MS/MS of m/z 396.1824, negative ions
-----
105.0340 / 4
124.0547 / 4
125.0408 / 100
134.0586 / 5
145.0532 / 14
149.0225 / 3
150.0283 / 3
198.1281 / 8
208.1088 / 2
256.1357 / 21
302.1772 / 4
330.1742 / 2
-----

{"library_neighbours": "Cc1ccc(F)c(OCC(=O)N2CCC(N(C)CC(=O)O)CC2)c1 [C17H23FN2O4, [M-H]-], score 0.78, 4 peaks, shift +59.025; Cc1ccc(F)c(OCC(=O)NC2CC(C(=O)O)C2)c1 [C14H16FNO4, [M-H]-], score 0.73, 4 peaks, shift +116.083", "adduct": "[M+HCOO]-", "neutral_mass": "351.1846", "formula": "C19H26FNO4", "smiles": "CCOC1CC(NC(=O)COc2cc(C)ccc2F)C12CCOCC2", "instrument": "Bruker timsTOF Pro 2", "collision_energy": "40 eV", "ccs": "191.4"}
